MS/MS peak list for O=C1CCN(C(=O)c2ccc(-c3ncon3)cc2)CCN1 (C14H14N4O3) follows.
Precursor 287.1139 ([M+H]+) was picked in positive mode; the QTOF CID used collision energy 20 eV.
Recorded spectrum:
MZ 97.0769, RelativeIntensity 8.9, label C5H9N2+ / MZ 98.0610, RelativeIntensity 2.4, label C5H8NO+ / MZ 173.0356, RelativeIntensity 100.0, label C9H5N2O2+ / MZ 215.0936, RelativeIntensity 5.9, label C11H11N4O+ / MZ 216.0789, RelativeIntensity 11.0, label C11H10N3O2+ / MZ 287.1150, RelativeIntensity 3.1, label C14H15N4O3+
Collision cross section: 168.3
